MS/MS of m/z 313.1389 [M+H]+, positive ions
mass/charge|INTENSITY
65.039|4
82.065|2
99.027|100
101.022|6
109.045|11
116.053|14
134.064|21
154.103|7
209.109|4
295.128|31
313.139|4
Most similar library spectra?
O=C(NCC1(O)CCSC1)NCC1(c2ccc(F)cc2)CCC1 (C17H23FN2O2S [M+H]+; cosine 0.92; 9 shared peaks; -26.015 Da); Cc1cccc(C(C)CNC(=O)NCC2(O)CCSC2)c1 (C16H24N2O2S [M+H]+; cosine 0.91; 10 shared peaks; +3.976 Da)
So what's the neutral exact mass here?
312.1308
Possible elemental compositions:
C10H16F4N6O (-1.8 ppm), C15H21FN2O2S (+2.7 ppm), C12H17FN6O3 (-9.6 ppm), C13H29O2PS2 (-9.7 ppm); 39 CHNOPSFCl formulas within 10 ppm
MolecularFormula:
C15H21FN2O2S
Fingerprint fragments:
109.045 = fluorobenzyl
Which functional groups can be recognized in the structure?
alcohol, urea, thioether, benzene ring, aryl fluoride
Annotated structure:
C1(O)(CNC(=O)NCCCc2cccc(F)c2)CCSC1
Best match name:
1-[3-(3-fluorophenyl)propyl]-3-[(3-hydroxythiolan-3-yl)methyl]urea
MS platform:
Bruker timsTOF Pro 2
Which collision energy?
20/40/60 eV combined
CCS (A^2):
168.4
